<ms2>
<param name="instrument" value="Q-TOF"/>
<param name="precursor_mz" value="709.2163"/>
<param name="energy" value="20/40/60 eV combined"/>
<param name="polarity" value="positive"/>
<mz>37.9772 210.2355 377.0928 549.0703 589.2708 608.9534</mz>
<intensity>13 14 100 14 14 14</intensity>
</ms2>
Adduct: [2M+H]+
Formula: C19H18N2O3S
